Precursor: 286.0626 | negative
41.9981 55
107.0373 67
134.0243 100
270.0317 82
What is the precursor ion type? [M-H]-. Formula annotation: C16H14ClNO2. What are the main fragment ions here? 270.0317 C15H9ClNO2-; 134.0243 C7H4NO2-; 107.0373 C6H5NO-. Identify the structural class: Cinnamic acid amides. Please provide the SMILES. COc1cccc(NC(=O)C=Cc2ccc(Cl)cc2)c1. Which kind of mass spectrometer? Orbitrap ID-X. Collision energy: NCE 60%.
